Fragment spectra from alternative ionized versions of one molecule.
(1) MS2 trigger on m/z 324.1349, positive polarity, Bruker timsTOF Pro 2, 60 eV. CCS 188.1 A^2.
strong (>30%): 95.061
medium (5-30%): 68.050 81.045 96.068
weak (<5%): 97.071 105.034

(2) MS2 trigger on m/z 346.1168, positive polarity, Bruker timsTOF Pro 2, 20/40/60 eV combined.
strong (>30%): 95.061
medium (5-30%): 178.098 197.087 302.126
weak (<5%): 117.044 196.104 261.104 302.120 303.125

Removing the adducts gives 323.1276 from 324.1349 as [M+H]+, 323.1276 from 346.1168 as [M+Na]+.
1. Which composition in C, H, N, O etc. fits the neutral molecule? C18H17N3O3
2. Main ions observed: from the [M+H]+ precursor, 96.068 C5H8N2+, 95.061 C5H7N2+, 81.045 C4H5N2+
3. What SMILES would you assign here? Cn1cncc1COC(=O)c1nc(-c2ccccc2)oc1C1CC1
